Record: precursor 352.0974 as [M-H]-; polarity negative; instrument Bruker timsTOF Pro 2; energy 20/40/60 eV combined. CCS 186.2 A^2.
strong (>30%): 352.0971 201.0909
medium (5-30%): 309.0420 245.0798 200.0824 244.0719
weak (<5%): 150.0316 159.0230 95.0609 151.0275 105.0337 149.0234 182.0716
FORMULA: C15H19N3O5S
SMILES: CCCOc1ccc(C(=O)O)cc1NS(=O)(=O)c1c(C)cnn1C
NAME: 3-(1,4-dimethyl-1H-pyrazole-5-sulfonamido)-4-propoxybenzoic acid
